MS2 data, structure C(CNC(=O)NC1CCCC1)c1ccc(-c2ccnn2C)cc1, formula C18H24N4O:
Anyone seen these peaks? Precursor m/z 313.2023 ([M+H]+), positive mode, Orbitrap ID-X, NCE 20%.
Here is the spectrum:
166.0970:16 185.1068:9[C12H13N2+] 202.1332:4[C12H16N3+] 218.1539:4 228.1129:7[C13H14N3O+] 313.2023:100[C18H25N4O+]
